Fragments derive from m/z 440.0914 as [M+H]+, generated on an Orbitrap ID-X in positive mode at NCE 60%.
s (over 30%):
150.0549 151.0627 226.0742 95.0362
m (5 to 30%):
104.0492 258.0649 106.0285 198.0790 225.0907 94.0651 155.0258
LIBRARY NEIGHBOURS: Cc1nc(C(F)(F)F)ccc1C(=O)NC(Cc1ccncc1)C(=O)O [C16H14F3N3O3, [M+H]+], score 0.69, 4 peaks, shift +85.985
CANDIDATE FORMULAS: C21H17N3O6S (+0.7 ppm), C10H19F6N3O7S (-1.5 ppm), C20H19ClFNO7 (+1.6 ppm), C19H22NO7PS (-3.0 ppm), C15H20Cl2FN5O5 (+3.6 ppm); 138 CHNOPSFCl formulas within 5 ppm
FORMULA: C21H17N3O6S
FRAGMENTS: 151.0627 C8H9NO2+, 150.0549 C8H8NO2+, 106.0285 C6H4NO+, 104.0492 C7H6N+, 95.0362 C5H5NO+
SMILES: CN1C(=O)c2cc(S(=O)(=O)Nc3ccc4c(c3)OCCO4)ccc2Oc2cccnc21
